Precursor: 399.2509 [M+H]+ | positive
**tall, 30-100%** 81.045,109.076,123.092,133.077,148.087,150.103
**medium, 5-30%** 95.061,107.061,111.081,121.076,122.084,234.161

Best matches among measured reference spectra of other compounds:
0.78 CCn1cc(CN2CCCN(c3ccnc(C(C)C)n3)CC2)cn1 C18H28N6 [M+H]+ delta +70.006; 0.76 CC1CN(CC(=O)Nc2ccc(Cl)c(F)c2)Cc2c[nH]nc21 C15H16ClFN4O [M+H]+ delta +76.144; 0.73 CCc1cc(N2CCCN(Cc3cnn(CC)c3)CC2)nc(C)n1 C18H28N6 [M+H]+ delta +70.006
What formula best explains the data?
C21H30N6O2
What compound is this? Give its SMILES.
CCCC1(C(=O)NC2CN(C(=O)CCc3cn[nH]c3)CC2c2cncn2C)CC1
Instrument:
Bruker timsTOF Pro 2
Collision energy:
60 eV
Collision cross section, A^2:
200.1
